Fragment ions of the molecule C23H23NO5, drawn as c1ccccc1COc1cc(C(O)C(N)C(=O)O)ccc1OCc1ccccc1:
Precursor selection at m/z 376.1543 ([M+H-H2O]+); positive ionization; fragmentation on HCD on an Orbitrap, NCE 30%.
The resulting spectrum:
91.0542:100[C7H7+] 150.0550:13[C8H8NO2+] 181.1014:23 241.1096:4[C15H15NO2+] 332.1644:21[C22H22NO2+]
